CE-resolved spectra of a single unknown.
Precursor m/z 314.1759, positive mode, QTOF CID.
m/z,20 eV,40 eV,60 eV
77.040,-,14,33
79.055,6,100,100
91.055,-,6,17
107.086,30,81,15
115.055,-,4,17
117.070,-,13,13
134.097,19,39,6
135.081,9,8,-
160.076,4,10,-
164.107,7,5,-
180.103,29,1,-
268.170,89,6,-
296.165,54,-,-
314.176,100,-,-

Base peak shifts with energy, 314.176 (C19H24NO3+) first, then 79.055 (C6H7+) at the top of the ramp.
1. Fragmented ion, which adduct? [M+H]+
2. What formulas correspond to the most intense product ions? 296.165 C19H22NO2+, 268.170 C18H22NO+, 180.103 C10H14NO2+, 134.097 C9H12N+, 117.070 C9H9+, 115.055 C9H7+, 107.086 C8H11+, 91.055 C7H7+
3. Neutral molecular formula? C19H23NO3
4. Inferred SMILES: CC(CNC(=O)C1CC2C=CC1CC2)(C(=O)O)c1ccccc1
